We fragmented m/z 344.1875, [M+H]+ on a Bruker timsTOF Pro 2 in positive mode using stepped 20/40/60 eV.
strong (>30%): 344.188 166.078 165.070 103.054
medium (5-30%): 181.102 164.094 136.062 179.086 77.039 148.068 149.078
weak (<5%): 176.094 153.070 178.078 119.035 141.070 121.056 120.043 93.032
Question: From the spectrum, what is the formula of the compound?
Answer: C21H21N5
Question: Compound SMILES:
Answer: CCn1cnc2c(NCC(c3ccccc3)c3ccccc3)ncnc21
